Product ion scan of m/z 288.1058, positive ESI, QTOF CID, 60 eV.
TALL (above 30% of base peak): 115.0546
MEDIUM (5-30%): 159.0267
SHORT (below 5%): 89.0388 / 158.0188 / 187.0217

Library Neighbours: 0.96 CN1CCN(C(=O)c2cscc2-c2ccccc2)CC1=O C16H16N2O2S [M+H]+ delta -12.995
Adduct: [M+H]+
Neutral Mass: 287.0980
Candidate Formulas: C10H23Cl2N3S (-1.6 ppm), C16H17NO2S (+1.8 ppm), C13H16ClF2N3 (-5.4 ppm), C8H22ClN5S2 (-6.9 ppm), C13H21NO2S2 (-9.9 ppm); 31 CHNOPSFCl formulas within 10 ppm
Formula: C16H17NO2S
Precursor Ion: C16H18NO2S+
Fragments: 187.0217 C11H7OS+; 159.0267 C10H7S+
Smiles: O=C(NC1CCCOC1)c1cscc1-c1ccccc1
Name: N-[(3R)-oxan-3-yl]-4-phenylthiophene-3-carboxamide
